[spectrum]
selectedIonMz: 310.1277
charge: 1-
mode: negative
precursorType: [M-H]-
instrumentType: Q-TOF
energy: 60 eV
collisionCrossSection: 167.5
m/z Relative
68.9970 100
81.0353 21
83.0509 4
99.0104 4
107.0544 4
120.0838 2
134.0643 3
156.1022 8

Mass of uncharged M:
311.1344
Ion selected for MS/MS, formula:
C13H19F3NO4-
Main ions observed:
156.1022 C8H14NO2-; 107.0544 C4H7F2N-; 68.9970 C3HO2-
The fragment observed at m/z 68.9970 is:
C3HO2-
The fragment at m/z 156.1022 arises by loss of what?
C5H5F3O2
Formula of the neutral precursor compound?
C13H20F3NO4
How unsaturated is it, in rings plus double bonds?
3
Functional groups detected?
carboxylic acid, amide, piperidine, trifluoromethyl
Can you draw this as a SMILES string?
O(CCC(=O)N1CCCCC1CCC(=O)O)CC(F)(F)F
Substance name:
3-{1-[3-(2,2,2-trifluoroethoxy)propanoyl]piperidin-2-yl}propanoic acid
